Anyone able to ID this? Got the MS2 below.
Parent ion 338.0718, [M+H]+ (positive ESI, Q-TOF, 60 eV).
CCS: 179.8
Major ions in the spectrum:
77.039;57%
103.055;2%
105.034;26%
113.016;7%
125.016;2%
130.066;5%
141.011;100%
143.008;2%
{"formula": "C17H17Cl2NO2", "smiles": "Oc1cccc(CN2CCOC(c3ccc(Cl)cc3)C2)c1Cl"}
